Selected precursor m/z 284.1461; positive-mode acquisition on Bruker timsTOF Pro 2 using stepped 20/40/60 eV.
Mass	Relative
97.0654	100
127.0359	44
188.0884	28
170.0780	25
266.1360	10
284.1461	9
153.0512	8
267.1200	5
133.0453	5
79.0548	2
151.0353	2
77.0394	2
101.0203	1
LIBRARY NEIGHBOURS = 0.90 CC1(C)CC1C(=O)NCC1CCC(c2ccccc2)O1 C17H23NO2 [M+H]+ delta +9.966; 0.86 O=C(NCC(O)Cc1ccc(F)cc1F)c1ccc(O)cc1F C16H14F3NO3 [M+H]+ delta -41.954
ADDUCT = [M+H]+
FORMULA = C15H19F2NO2
PRECURSOR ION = C15H20F2NO2+
FRAGMENTS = 267.1200 C15H17F2O2+; 266.1360 C15H18F2NO+; 188.0884 C9H12F2NO+; 170.0780 C9H10F2N+; 153.0512 C9H7F2+; 133.0453 C9H6F+; 127.0359 C7H5F2+; 97.0654 C6H9O+
SMILES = CC1(C)CC1C(=O)NCC(O)Cc1ccc(F)cc1F
